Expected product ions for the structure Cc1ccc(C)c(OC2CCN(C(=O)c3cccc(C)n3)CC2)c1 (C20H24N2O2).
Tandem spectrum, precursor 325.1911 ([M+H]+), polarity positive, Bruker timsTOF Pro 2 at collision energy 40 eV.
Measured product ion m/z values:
[92.050 999]
[110.061 33]
[120.045 210]
[149.071 78]
[163.087 23]
[203.118 64]
CCS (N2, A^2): 179.8
